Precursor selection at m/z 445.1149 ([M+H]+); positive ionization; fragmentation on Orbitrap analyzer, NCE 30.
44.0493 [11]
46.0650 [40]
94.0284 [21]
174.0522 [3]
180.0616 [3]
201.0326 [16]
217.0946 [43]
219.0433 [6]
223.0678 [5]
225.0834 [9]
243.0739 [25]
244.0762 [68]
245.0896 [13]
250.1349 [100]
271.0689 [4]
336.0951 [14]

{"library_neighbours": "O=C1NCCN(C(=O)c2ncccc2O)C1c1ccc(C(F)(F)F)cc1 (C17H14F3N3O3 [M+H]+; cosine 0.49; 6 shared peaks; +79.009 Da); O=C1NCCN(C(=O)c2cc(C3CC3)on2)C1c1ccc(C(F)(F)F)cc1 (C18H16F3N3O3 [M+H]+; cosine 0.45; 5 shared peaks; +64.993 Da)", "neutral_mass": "444.1079", "formula": "C18H19F3N4O4S", "smiles": "FC(F)(F)c1ccc(C2C(=O)NCCN2C(=O)c2cc(S(=O)(=O)N(C)C)c[nH]2)cc1"}
